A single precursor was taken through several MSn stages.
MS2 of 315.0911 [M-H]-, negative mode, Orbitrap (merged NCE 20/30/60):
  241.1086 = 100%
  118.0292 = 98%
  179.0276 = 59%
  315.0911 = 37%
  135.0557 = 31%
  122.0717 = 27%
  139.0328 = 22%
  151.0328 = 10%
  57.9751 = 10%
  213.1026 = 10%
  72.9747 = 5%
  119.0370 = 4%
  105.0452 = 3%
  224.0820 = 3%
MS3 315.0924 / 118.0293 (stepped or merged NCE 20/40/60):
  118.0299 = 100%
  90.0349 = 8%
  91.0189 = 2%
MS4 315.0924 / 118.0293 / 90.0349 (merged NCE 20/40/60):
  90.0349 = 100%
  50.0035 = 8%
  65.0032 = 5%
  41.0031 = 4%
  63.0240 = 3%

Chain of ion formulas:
C15H15N4O2S-, minus C8H11N3OS gives C7H4NO-, minus CO gives C6H4N-
- Assigned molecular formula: C15H16N4O2S
- Canonical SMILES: C(Sc1nc(C)cc(C)n1)C(=O)NN=Cc1cccc(O)c1
- Identify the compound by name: 2-[(4,6-dimethyl-2-pyrimidinyl)sulfanyl]-N'-(3-hydroxybenzylidene)acetohydrazide
